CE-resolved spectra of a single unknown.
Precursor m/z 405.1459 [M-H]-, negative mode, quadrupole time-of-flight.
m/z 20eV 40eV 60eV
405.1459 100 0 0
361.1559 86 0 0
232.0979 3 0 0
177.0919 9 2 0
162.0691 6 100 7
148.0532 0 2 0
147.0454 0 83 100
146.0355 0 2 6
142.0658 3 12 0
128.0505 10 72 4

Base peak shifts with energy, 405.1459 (C23H21N2O5-) first, then 147.0454 (C9H7O2-) at the top of the ramp.
Fragments: 361.1559 C22H21N2O3-, 162.0691 C10H10O2-, 147.0454 C9H7O2-, 142.0658 C10H8N-, 128.0505 C9H6N-
Formula: C23H22N2O5
Smiles: COc1cc2c(cc1OC)C(CC(=O)O)N(C(=O)c1cccc3cccnc13)CC2
